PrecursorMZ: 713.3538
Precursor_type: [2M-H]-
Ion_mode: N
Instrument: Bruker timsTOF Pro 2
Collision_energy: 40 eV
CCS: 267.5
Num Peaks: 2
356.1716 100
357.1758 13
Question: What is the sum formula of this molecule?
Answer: C18H23N5O3
